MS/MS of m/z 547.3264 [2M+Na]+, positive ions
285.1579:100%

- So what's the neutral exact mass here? 262.1681
- Chemical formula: C15H22N2O2
- MS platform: Bruker timsTOF Pro 2
- CE: stepped 20/40/60 eV
- Collision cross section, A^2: 230.6
